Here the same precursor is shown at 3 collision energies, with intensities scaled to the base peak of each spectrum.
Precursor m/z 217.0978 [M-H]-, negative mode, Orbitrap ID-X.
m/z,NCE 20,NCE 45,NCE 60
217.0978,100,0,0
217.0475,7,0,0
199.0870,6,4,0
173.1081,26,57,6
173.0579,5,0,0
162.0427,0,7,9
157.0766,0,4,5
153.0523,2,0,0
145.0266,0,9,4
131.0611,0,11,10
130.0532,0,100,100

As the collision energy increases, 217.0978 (C12H13N2O2-) gives way to 130.0532 (C8H6N2-) as the dominant ion.
Formula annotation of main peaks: 173.1081 C11H13N2-, 131.0611 C8H7N2-, 130.0532 C8H6N2-
Which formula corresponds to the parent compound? C12H14N2O2
Top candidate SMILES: CC(C)(Cc1nc2ccccc2[nH]1)C(=O)O
